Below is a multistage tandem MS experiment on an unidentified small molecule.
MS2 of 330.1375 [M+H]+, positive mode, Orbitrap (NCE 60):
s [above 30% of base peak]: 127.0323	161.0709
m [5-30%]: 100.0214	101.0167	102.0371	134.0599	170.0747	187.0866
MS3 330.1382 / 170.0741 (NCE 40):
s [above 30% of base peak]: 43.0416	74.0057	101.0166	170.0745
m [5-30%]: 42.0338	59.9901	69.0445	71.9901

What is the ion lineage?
C16H20N5OS+, minus C9H8N2O gives C7H12N3S+
Formula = C16H19N5OS
Name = 2-{4-[3-(propan-2-yl)-1,2,4-thiadiazol-5-yl]piperazin-1-yl}-1,3-benzoxazole
Smiles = CC(C)c1nsc(N2CCN(c3nc4ccccc4o3)CC2)n1
